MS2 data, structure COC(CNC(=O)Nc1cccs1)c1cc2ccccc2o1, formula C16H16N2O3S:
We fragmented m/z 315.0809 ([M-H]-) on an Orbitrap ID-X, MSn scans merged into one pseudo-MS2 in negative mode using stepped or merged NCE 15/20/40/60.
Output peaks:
- 41.9981 : 100 (CNO-)
- 52.0192 : 10 (C3H2N-)
- 57.9756 : 11
- 96.9992 : 24 (C4H3NS-)
- 98.0067 : 36 (C4H4NS-)
- 117.0459 : 2
- 118.0299 : 3
- 130.0424 : 6 (C9H6O-)
- 131.0500 : 80 (C9H7O-)
- 141.0122 : 40 (C5H5N2OS-)
- 149.0176 : 7 (C7H5N2S-)
- 150.0210 : 11
- 151.0134 : 3
- 158.0607 : 60 (C10H8NO-)
- 283.0539 : 3 (C15H11N2O2S-)
- 315.0798 : 31 (C16H15N2O3S-)
